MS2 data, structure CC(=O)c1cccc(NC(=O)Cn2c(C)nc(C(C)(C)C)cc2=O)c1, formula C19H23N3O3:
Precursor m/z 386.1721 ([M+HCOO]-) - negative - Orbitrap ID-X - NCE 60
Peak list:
134.0604 0.15 <C8H8NO->
165.1024 0.13 <C9H13N2O->
179.1181 0.14 <C10H15N2O->
190.0738 0.03
205.0973 1.00 <C11H13N2O2->
